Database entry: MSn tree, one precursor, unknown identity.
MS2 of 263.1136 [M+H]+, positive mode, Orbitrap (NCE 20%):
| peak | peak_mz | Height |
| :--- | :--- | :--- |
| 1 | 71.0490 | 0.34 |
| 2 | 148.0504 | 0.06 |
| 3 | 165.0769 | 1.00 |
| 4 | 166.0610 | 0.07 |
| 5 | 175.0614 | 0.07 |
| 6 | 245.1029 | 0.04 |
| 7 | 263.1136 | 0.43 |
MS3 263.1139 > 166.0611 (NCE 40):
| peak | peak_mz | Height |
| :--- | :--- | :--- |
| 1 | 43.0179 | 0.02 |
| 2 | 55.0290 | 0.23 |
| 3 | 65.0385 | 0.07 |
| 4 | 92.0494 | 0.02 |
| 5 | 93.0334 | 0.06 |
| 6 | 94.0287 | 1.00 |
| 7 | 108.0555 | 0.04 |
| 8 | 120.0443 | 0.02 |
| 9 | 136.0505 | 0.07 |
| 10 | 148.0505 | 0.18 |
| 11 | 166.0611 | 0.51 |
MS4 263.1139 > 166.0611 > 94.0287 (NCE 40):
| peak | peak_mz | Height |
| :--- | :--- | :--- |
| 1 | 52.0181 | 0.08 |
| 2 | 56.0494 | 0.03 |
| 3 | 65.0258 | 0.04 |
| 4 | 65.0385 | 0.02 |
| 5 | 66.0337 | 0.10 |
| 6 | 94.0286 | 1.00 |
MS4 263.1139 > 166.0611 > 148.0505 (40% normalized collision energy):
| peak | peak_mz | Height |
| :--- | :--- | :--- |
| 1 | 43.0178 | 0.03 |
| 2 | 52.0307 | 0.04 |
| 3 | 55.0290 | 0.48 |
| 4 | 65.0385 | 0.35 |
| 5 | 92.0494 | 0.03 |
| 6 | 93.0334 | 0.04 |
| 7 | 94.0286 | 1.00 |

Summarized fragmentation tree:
C12H15N4O3+ -(C5H7NO)-> C7H8N3O2+ -(C2H4N2O)-> C5H4NO+
C12H15N4O3+ -(C5H7NO)-> C7H8N3O2+ -(H2O)-> C7H6N3O+
{"formula": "C12H14N4O3", "smiles": "O=C(NCc1nc(-c2ccco2)n[nH]1)C1CCCO1"}
